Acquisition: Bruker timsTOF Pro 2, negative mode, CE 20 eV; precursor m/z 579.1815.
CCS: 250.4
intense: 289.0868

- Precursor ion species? [2M-H]-
- neutral_monoisotopic_mass: 290.0934
- Neutral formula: C14H15ClN4O
